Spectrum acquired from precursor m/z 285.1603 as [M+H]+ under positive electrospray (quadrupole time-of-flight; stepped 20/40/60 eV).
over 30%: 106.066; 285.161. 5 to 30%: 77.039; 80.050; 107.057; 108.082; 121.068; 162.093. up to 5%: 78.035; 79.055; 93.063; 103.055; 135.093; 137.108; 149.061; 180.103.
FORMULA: C17H20N2O2
GROUPS: amide; phenol; benzene ring; pyridine
NAME: 3-(3-hydroxyphenyl)-N-methyl-N-[(1R)-1-(pyridin-3-yl)ethyl]propanamide
SMILES: CC(c1cccnc1)N(C)C(=O)CCc1cccc(O)c1
